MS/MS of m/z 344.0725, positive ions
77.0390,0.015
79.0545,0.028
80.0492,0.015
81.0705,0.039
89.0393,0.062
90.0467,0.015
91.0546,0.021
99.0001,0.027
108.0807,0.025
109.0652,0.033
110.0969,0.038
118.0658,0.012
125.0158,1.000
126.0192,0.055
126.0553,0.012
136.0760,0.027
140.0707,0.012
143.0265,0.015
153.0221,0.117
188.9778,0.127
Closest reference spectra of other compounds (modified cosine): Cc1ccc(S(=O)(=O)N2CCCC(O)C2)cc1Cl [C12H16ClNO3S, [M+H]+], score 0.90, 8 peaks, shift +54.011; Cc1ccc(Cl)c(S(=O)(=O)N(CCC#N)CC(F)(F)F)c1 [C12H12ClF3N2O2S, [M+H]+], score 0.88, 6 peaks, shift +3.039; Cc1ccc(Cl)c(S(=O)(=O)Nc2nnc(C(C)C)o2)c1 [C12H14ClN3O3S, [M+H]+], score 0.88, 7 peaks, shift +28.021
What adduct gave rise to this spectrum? [M+H]+
Which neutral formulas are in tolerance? C15H18ClNO4S (+2.1 ppm), C12H20F2NO2PS2 (+3.2 ppm), C10H18NO10P (-4.7 ppm), C14H7F2N7O2 (+6.7 ppm), C16H16F3NS2 (-7.0 ppm); 98 CHNOPSFCl formulas within 10 ppm
Molecular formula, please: C15H18ClNO4S
Exercise: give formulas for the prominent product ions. 188.9778 C7H6ClO2S+, 125.0158 C7H6Cl+, 110.0969 C7H12N+, 89.0393 C7H5+, 81.0705 C6H9+
Substructure-indicative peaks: 125.0158 = chlorobenzyl
Structure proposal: Cc1cc(S(=O)(=O)N2CC(C(=O)O)C(C3CC3)C2)ccc1Cl
MS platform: Bruker timsTOF Pro 2
Which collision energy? 40 eV
Collision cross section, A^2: 174.9
